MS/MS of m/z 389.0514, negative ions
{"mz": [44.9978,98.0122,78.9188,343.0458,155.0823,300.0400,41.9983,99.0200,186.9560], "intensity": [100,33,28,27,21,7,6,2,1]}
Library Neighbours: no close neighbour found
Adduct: [M+HCOO]-
Neutral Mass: 344.0536
Formula: C14H18BrFN2O2
Precursor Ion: C15H19BrFN2O4-
Fragments: 343.0458 C14H17BrFN2O2-, 98.0122 C3H2N2O2-, 78.9188 Br-
Smiles: Cc1c(Br)cc(F)cc1C(=O)N(CC(N)=O)CC(C)C
Name: 2-[1-(3-bromo-5-fluoro-2-methylphenyl)-N-(2-methylpropyl)formamido]acetamide
Instrument: Orbitrap ID-X, MSn scans merged into one pseudo-MS2
Collision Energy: stepped or merged NCE 15/20/40/60
